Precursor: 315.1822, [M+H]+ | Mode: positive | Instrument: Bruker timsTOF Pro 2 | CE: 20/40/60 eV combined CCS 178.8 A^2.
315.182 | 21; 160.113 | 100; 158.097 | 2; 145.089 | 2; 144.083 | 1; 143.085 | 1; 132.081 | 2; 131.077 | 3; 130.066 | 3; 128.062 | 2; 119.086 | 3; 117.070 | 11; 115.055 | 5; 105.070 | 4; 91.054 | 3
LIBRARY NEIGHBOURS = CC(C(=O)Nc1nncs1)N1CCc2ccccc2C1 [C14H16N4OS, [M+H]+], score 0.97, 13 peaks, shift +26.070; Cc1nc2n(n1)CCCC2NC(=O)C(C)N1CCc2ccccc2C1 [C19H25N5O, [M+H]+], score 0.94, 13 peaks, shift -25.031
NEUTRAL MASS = 314.1743
FORMULA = C17H22N4O2
DIAGNOSTIC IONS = 91.054 = benzyl/tropylium
SMILES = Cc1noc(C(C)NC(=O)C(C)N2CCc3ccccc3C2)n1
